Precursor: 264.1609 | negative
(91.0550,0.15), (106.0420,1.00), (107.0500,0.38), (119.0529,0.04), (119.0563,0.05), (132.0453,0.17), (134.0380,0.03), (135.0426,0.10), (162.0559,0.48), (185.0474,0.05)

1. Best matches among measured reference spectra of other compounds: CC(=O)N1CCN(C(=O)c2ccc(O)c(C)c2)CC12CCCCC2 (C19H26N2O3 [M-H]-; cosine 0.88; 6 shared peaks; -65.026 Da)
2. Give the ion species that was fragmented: [M-H]-
3. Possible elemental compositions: C8H23N7OS (-1.1 ppm), C15H23NO3 (+1.4 ppm), C12H24FNO4 (-2.9 ppm), C9H24N5O2P (+5.3 ppm), C13H20FN5 (-7.9 ppm); 8 CHNOPSFCl formulas within 10 ppm
4. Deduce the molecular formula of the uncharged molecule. C15H23NO3
5. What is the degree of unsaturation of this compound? 5
6. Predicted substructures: amide; phenol; alcohol; benzene ring
7. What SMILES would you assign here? C(=O)(NCC(O)C(CC)CC)c1ccc(C)c(O)c1
8. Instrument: Bruker timsTOF Pro 2
9. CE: 60 eV
10. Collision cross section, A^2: 175.0
